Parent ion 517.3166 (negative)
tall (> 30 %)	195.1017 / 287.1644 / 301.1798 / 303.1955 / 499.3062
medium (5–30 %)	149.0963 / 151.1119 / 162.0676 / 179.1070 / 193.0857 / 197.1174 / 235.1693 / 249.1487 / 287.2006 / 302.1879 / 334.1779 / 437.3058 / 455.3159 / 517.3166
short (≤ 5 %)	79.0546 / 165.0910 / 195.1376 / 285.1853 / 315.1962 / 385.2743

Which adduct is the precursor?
[M-H]-
Which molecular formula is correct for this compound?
C30H46O7
Parent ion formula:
C30H45O7-
Q: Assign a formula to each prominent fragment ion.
499.3062 C30H43O6-, 303.1955 C19H27O3-, 302.1879 C19H26O3-, 301.1798 C19H25O3-, 287.1644 C18H23O3-, 197.1174 C11H17O3-, 195.1017 C11H15O3-, 151.1119 C10H15O-
Class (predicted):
Lipids and lipid-like molecules > Prenol lipids
Which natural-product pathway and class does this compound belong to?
Terpenoids / Triterpenoids / Lanostane, Tirucallane and Euphane triterpenoids
Putative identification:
Ganoderic Acid C2
Top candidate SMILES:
CC(CC(=O)CC(C)C1CC(O)C2(C)C3=C(C(=O)CC12C)C1(C)CCC(O)C(C)(C)C1CC3O)C(=O)O
Which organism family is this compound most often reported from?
Ganodermataceae
Instrument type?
Orbitrap ID-X
Which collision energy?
NCE 45%
